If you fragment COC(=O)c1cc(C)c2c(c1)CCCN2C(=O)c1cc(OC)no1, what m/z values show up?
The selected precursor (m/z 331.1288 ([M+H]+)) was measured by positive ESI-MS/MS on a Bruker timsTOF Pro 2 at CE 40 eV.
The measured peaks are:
DOMINANT [> 30 %]: 126.019,144.081,145.088,146.060,146.097,160.076,172.076,173.083,174.092,204.066
INTERMEDIATE [5–30 %]: 98.024,130.066,156.081,158.061,200.071,299.103
CCS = 177.4
